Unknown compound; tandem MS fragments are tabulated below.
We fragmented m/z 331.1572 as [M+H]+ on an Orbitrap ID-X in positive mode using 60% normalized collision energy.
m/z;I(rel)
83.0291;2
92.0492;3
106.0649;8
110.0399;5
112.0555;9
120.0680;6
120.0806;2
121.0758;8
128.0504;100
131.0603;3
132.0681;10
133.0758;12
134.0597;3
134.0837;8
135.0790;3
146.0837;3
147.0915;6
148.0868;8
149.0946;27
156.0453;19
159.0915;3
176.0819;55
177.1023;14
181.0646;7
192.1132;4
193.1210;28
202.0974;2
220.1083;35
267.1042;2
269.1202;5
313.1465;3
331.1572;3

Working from [M+H]+: M = 331.1572 - 1.0073 = 330.1499 Da.
formula_candidates=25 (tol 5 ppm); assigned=C17H19FN4O2; error=+2.2 ppm; rdbe=10
Assigned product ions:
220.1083 C11H14N3O2+, loss of C6H6FN
193.1210 C10H15N3O+, loss of C7H5FNO
177.1023 C10H13N2O+, loss of C7H7FN2O
176.0819 C9H10N3O+, loss of C8H10FNO
149.0946 C8H11N3+, loss of C9H9FNO2
133.0758 C8H9N2+, loss of C9H11FN2O2
132.0681 C8H8N2+, loss of C9H12FN2O2
121.0758 C7H9N2+, loss of C10H11FN2O2
112.0555 C6H7FN+, loss of C11H13N3O2
Interpreted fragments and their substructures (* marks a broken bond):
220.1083 *C(=O)NCc1ccnc(N2CCOCC2)c1
193.1210 *NCc1ccnc(N2CCOCC2)c1
177.1023 *Cc1ccnc(N2CCOCC2)c1
112.0555 *c1ncc(F)cc1C
We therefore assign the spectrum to Cc1cc(F)cnc1C(=O)NCc1ccnc(N2CCOCC2)c1, a compound of formula C17H19FN4O2.
